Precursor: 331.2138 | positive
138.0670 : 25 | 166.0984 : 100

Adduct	[M+H]+
Formula	C18H26N4O2
Precursor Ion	C18H27N4O2+
Fragments	166.0984 C8H12N3O+; 138.0670 C6H8N3O+
Smiles	CCn1nc(C)c(NC(=O)N2CCC(C)CC2c2ccco2)c1C
Instrument	Bruker timsTOF Pro 2
Collision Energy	40 eV
Ccs	184.6
